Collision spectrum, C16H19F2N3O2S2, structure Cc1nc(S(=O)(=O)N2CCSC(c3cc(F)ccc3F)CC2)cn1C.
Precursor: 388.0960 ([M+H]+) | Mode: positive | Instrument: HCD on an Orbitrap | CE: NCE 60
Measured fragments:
42.0336; 22 | 56.0491; 7 | 59.9899; 7 | 74.0054; 5
88.0210; 44 | 95.0598; 10 | 109.0754; 15 | 127.0340; 10
128.0395; 9 | 129.0475; 5 | 133.0442; 21 | 144.0345; 43
151.0346; 6 | 153.0503; 72 | 177.0323; 100 | 188.0482; 7
